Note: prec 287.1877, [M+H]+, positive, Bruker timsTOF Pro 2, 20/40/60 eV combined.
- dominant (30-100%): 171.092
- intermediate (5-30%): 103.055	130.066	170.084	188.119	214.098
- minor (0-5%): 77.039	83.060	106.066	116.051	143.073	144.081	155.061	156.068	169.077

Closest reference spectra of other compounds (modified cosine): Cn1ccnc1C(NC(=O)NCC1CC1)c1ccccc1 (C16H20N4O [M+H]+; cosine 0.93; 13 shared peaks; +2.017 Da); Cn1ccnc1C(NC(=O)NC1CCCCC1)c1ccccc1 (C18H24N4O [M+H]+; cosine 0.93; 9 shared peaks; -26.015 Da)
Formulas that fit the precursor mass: C13H23FN4O2 (-0.3 ppm), C16H22N4O (+3.7 ppm), C10H24F2N4O3 (-4.3 ppm), C16H30S2 (+5.3 ppm), C11H22F4N4 (+8.3 ppm); 11 CHNOPSFCl formulas within 10 ppm
Deduce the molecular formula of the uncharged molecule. C16H22N4O
Are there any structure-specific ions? 77.039 = phenyl
Contained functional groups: urea; benzene ring; imidazole
Tentative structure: c1ccc(C(NC(=O)NCC(C)C)c2nccn2C)cc1
